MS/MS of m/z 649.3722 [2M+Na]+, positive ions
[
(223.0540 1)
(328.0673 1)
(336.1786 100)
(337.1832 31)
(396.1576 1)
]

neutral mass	313.1903
formula	C17H23N5O
instrument	Bruker timsTOF Pro 2
collision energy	20 eV
ccs	243.0
